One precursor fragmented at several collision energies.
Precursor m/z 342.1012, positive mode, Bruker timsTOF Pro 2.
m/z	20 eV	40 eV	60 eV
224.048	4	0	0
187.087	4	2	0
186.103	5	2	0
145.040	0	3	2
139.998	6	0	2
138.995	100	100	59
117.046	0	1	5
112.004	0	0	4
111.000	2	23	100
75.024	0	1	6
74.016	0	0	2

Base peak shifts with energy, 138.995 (C7H4ClO+) first, then 111.000 (C6H4Cl+) at the top of the ramp.
Q: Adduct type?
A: [M+H]+
Q: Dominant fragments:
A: 138.995 C7H4ClO+; 111.000 C6H4Cl+
Q: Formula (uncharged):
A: C18H16ClN3O2
Q: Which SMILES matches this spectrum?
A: N#Cc1cccc(NC(=O)CCCNC(=O)c2ccc(Cl)cc2)c1
